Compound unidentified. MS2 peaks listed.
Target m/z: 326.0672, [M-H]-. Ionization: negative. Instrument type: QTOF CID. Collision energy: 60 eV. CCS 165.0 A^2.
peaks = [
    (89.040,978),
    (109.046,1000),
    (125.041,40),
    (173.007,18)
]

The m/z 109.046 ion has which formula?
C7H6F-
What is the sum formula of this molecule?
C15H15F2NO3S
Rings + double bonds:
8
Report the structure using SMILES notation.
Cc1c(F)cccc1S(=O)(=O)NC(CO)c1ccccc1F
Annotated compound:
3-fluoro-N-[1-(2-fluorophenyl)-2-hydroxyethyl]-2-methylbenzene-1-sulfonamide
